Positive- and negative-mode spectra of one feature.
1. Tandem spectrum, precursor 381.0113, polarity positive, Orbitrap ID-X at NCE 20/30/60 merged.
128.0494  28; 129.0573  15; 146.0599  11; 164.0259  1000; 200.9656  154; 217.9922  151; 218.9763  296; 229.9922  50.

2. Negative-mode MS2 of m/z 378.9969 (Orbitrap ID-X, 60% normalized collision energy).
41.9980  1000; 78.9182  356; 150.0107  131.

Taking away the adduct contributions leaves 380.0040 from 381.0113 as [M+H]+; 380.0042 from 378.9969 as [M-H]-.
FORMULA: C15H14BrClN4O
FRAGMENTS: from the [M+H]+ precursor, 229.9922 C7H9BrN3O+, 217.9922 C6H9BrN3O+, 200.9656 C6H6BrN2O+, 164.0259 C9H7ClN+
SMILES: Cc1c(Br)c(C(=O)NCc2cc3cc(Cl)ccc3[nH]2)nn1C
NAME: 4-bromo-N-[(5-chloro-1H-indol-2-yl)methyl]-1,5-dimethyl-1H-pyrazole-3-carboxamide
